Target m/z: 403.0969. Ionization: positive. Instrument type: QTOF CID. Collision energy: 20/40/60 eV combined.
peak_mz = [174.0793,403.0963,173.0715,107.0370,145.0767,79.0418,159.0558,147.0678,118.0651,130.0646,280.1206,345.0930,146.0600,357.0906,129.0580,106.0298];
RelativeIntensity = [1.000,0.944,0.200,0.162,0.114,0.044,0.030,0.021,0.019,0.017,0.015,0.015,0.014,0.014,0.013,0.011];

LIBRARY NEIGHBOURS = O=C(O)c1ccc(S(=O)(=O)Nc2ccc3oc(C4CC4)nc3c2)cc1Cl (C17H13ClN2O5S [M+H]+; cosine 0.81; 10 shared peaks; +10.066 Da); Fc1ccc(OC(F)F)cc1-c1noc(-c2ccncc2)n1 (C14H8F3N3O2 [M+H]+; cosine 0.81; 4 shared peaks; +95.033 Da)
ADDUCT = [M+H]+
FORMULA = C19H18N2O6S
FRAGMENTS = 174.0793 C10H10N2O+; 173.0715 C10H9N2O+; 159.0558 C9H7N2O+; 145.0767 C9H9N2+
SMILES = c1cc(NS(=O)(=O)c2ccc(OCC(=O)O)c(C)c2)cc2nc(C3CC3)oc12
NAME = 2-{4-[(2-cyclopropyl-1,3-benzoxazol-5-yl)sulfamoyl]-2-methylphenoxy}acetic acid
